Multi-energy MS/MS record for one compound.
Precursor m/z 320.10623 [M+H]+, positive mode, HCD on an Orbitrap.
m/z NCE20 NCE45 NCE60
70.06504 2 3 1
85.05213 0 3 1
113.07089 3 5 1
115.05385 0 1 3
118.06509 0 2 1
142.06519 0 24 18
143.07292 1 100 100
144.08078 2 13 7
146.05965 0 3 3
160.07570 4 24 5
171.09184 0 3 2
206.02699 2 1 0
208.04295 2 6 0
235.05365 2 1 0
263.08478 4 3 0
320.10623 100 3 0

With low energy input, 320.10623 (C15H18N3O3S+) is the prominent product ion; with high energy input, 143.07292 (C10H9N+) is.
{"formula": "C15H17N3O3S", "smiles": "Cc1ccc(S(=O)(=O)N(C)C2CCNC2=O)c2cccnc12", "name": "N,8-dimethyl-N-(2-oxopyrrolidin-3-yl)quinoline-5-sulfonamide"}
